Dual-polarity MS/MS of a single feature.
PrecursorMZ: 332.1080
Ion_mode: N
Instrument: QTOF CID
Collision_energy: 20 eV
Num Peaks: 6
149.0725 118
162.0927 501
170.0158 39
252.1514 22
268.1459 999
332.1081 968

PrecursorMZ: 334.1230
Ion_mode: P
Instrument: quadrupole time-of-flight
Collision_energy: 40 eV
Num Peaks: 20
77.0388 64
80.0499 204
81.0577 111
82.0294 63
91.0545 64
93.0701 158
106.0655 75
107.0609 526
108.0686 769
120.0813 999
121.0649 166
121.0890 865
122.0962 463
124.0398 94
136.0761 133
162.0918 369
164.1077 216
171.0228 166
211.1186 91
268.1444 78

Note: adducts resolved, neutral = 333.1153 from 332.1080 as [M-H]-, 333.1157 from 334.1230 as [M+H]+.
Formula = C16H19N3O3S
Fragments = from the [M+H]+ precursor, 122.0962 C8H12N+; 121.0890 C8H11N+; 120.0813 C8H10N+; 108.0686 C6H8N2+; 107.0609 C6H7N2+
Name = N-{3,5-dimethyl-4-[(5-methylpyridin-2-yl)sulfamoyl]phenyl}acetamide
Smiles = CC(=O)Nc1cc(C)c(S(=O)(=O)Nc2ccc(C)cn2)c(C)c1
